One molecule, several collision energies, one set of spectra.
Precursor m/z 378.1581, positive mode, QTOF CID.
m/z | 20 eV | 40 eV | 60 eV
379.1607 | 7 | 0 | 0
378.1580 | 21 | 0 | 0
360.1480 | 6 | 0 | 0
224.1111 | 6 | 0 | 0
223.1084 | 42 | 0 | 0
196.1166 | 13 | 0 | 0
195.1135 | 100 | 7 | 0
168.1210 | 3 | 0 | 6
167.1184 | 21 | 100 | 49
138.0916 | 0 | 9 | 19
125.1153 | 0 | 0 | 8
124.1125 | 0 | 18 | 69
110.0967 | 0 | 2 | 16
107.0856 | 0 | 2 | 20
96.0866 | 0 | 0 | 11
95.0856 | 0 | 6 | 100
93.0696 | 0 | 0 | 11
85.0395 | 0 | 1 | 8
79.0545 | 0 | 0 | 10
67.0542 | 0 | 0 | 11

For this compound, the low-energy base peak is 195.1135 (C10H15N2O2+) and the high-energy base peak is 95.0856 (C7H11+).
1. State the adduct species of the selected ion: [M+H]+
2. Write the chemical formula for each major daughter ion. 223.1084 C11H15N2O3+; 195.1135 C10H15N2O2+; 167.1184 C9H15N2O+; 138.0916 C8H12NO+; 124.1125 C8H14N+; 110.0967 C7H12N+; 107.0856 C8H11+; 95.0856 C7H11+
3. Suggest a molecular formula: C19H24ClN3O3
4. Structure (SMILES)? Cc1cc(C)c(NC(=O)CN2C(=O)NC3(CCC(C)CC3)C2=O)c(Cl)c1
